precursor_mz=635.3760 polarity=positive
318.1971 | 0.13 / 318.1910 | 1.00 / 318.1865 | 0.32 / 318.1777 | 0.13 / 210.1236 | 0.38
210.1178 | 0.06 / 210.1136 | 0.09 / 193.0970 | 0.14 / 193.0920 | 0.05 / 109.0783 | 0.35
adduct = [2M+H]+
formula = C16H23N5O2
fragments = 318.1910 C16H24N5O2+; 210.1236 C10H16N3O2+; 193.0970 C10H13N2O2+
groups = amide; imidazole; pyrazole
smiles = CCc1nc(CNC(=O)c2nn(C)c3c2CC(C)OC3C)c[nH]1
instrument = Bruker timsTOF Pro 2
collision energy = 40 eV
ccs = 260.6
